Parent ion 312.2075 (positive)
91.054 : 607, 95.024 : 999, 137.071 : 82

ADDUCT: [M+H]+
FORMULA: C19H25N3O
PRECURSOR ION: C19H26N3O+
SMILES: c1ccccc1C1CCCC1N(C)C(=O)c1ccn(C(C)C)n1
NAME: N-methyl-N-(2-phenylcyclopentyl)-1-(propan-2-yl)-1H-pyrazole-3-carboxamide
INSTRUMENT: Bruker timsTOF Pro 2
COLLISION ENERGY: 60 eV
CCS: 174.6
